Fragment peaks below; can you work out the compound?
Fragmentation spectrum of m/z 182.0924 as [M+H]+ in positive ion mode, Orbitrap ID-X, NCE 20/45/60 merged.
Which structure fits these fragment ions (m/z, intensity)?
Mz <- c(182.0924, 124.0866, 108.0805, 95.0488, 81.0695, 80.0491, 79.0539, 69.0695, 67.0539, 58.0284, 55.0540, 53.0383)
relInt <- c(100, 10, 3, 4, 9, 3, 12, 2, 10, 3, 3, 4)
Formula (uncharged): C8H11N3O2
What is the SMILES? O=C(O)Cn1nnc2c1CCCC2
